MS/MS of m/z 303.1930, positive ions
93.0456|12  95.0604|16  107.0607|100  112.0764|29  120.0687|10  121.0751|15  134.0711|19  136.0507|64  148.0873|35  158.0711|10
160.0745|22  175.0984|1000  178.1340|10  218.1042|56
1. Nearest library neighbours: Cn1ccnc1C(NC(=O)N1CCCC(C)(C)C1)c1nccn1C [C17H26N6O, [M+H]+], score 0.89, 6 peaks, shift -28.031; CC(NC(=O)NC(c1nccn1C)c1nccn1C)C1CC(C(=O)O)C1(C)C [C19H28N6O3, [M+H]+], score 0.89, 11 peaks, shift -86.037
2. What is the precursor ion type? [M+H]+
3. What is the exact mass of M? 302.1855
4. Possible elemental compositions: C15H22N6O (+0.7 ppm), C14H26F4O2 (-3.9 ppm), C19H26O3 (-8.2 ppm); 16 CHNOPSFCl formulas within 10 ppm
5. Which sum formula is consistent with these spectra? C15H22N6O
6. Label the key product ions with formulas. 175.0984 C9H11N4+; 136.0507 C6H6N3O+; 107.0607 C6H7N2+
7. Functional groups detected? urea, piperidine, imidazole
8. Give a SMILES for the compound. C1CCCCN1C(=O)NC(c1nccn1C)c1nccn1C
9. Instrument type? Bruker timsTOF Pro 2
10. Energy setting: 40 eV
11. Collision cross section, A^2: 171.6
